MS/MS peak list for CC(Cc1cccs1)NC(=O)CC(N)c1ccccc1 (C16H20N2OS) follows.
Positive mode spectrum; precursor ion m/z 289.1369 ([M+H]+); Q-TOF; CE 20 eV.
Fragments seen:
{"x": [97.0101, 106.0654, 125.0423, 131.0498, 140.0534, 168.0479, 230.0989, 272.1070], "abundance": [6, 13, 100, 5, 4, 26, 3, 2]}
